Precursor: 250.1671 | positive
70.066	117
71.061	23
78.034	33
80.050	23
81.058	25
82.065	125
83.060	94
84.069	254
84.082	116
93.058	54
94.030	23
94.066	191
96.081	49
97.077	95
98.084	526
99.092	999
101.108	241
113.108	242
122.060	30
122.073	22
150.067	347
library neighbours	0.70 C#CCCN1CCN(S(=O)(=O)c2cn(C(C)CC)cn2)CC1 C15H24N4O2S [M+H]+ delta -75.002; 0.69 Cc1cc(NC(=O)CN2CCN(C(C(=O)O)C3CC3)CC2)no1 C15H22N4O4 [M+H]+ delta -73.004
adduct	[M+H]+
candidate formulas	C9H20FN5O2 (-1.1 ppm), C10H24N3O2P (-3.2 ppm), C12H19N5O (+3.5 ppm), C11H24ClN3O (-3.9 ppm); 6 CHNOPSFCl formulas within 10 ppm
formula	C12H19N5O
smiles	CC1CN(C(=O)Cn2cc(C3CC3)nn2)CCN1
name	2-(4-cyclopropyl-1H-1,2,3-triazol-1-yl)-1-(3-methylpiperazin-1-yl)ethan-1-one
instrument	Bruker timsTOF Pro 2
collision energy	40 eV
ccs	163.4
